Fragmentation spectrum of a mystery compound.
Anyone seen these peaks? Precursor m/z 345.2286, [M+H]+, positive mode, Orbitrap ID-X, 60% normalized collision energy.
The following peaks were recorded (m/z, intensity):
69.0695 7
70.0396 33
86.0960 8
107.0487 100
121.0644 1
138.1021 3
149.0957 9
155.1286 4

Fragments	149.0957 C10H13O+, 107.0487 C7H7O+, 70.0396 C2H4N3+
Diagnostic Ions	107.0487 = hydroxybenzyl
Formula	C19H28N4O2
Groups	amide, benzene ring
Smiles	CCCOc1ccc(CCC(=O)NC(Cn2nccn2)C(C)C)cc1
